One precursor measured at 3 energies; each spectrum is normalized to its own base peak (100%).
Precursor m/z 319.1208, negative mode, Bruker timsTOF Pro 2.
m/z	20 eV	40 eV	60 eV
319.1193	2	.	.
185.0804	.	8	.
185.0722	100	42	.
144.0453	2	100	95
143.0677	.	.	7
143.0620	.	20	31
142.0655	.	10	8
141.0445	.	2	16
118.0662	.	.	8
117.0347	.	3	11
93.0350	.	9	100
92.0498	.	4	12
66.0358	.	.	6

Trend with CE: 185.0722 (C11H9N2O-) dominant early, 93.0350 (C6H5O-) dominant late.
1. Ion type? [M-H]-
2. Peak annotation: 185.0722 C11H9N2O-, 93.0350 C6H5O-, 92.0498 C6H6N-
3. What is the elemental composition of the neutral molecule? C18H16N4O2
4. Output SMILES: O=C(NCc1ccncc1)Nc1ccnc(Oc2ccccc2)c1
